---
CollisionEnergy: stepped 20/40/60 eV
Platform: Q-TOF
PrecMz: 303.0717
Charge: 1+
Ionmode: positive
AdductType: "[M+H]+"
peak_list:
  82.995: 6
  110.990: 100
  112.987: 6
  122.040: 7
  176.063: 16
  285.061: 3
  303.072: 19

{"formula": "C14H11FN4OS", "smiles": "O=C(NCc1nc(-c2ccc(F)cc2)n[nH]1)c1cccs1", "name": "N-{[3-(4-fluorophenyl)-1H-1,2,4-triazol-5-yl]methyl}thiophene-2-carboxamide"}
